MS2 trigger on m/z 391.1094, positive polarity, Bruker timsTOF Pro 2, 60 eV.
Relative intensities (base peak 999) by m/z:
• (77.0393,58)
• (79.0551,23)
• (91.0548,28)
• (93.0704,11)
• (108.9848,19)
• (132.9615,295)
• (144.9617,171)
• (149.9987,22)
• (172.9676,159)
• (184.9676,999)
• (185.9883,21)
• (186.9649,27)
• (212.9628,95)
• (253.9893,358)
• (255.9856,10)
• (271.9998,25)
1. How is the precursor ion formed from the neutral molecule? [M+H]+
2. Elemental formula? C19H20Cl2N4O
3. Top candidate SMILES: Cc1nc(C(=O)N2CC(C3CC3)C2C2CC2)nn1-c1c(Cl)cccc1Cl
